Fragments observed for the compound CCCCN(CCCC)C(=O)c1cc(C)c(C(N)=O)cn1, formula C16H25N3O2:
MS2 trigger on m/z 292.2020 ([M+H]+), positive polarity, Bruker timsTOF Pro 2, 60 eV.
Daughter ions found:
92.050, 100% C6H6N+; 135.055, 21% C7H7N2O+; 65.039, 21% C5H5+; 117.045, 8% C7H5N2+; 145.040, 8% C8H5N2O+; 80.050, 6% C5H6N+; 162.066, 4% C8H8N3O+; 90.033, 2% C6H4N+
